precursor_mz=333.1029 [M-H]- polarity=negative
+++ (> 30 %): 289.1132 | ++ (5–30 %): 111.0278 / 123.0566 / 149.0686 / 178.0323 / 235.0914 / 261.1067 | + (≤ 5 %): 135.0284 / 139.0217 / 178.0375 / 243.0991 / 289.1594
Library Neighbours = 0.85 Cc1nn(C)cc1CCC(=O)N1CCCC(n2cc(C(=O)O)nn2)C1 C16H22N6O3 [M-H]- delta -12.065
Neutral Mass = 334.1100
Formula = C15H18N4O3S
Neutral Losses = CO2 (carbon dioxide) to 289.1132
Name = 1-[1-(3-ethylthiophene-2-carbonyl)piperidin-3-yl]-1H-1,2,3-triazole-4-carboxylic acid
Smiles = CCc1ccsc1C(=O)N1CCCC(n2cc(C(=O)O)nn2)C1
Instrument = Bruker timsTOF Pro 2
Collision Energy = 20 eV
Ccs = 190.1
